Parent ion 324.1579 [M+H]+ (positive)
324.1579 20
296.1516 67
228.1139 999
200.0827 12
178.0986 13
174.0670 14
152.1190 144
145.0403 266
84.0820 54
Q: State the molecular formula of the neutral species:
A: C16H17N7O
Q: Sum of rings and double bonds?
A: 12
Q: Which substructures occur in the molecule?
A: amide; benzene ring; pyrrolidine; pyrazole
Q: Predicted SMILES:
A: O=C(c1ccccc1-n1cnnn1)N1CCCC1Cn1cccn1
Q: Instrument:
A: Bruker timsTOF Pro 2
Q: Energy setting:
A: 20 eV
Q: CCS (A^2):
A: 168.6
